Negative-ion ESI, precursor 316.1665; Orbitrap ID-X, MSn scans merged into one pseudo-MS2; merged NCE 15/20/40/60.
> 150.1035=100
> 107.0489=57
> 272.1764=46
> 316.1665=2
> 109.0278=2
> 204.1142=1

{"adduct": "[M-H]-", "formula": "C17H23N3O3", "neutral_losses": "CO2 (carbon dioxide) to 272.1764", "groups": "carboxylic acid, amide, pyrimidine", "smiles": "CC(C)Cc1ncc(NC(=O)C2(C(=O)O)CC3(CCC3)C2)cn1"}
